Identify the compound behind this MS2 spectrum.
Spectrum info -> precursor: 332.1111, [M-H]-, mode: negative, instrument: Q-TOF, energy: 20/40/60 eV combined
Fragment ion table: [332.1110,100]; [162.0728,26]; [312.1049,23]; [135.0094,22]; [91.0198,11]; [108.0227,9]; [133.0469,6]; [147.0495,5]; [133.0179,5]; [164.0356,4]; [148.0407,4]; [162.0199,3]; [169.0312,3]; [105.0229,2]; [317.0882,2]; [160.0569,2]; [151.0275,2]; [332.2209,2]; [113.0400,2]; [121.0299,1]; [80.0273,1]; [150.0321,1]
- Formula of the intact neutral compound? C18H17F2NO3
- Inferred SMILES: COc1ccc(C(=O)NCC2(c3ccc(F)cc3F)CC2)c(O)c1
